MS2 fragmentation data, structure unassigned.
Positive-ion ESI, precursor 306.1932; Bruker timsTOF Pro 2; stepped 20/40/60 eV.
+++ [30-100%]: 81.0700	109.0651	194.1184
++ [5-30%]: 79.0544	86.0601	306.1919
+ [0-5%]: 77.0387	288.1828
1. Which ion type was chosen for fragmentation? [M+H]+
2. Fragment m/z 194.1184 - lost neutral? C4H8N4
3. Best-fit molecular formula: C15H23N5O2
4. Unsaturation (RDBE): 7
5. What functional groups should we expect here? amide, lactam
6. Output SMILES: N(Cc1nc(C)n[nH]1)C(=O)C1CCCCC1N1CCCC1=O
